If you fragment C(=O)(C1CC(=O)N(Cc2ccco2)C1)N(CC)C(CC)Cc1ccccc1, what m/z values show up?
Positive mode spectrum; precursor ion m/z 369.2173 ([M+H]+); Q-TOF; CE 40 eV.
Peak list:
mz=81.0336, y=1000, label=C5H5O+
mz=91.0547, y=352, label=C7H7+
mz=112.0398, y=31, label=C5H6NO2+
mz=140.0713, y=227, label=C7H10NO2+
mz=169.0975, y=78, label=C8H13N2O2+
mz=272.1638, y=28, label=C17H22NO2+
